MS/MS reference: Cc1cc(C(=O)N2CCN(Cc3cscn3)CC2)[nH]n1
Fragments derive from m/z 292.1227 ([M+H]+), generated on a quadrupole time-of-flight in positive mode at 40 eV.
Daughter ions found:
s above 30% of base peak at m/z 109.040 [C5H5N2O+] / 98.006 [C4H4NS+].
m 5-30% at m/z 206.039 / 184.090 [C8H14N3S+] / 178.098 [C9H12N3O+] / 152.082 [C7H10N3O+] / 108.056 [C5H6N3+] / 70.995.
Collision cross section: 169.9
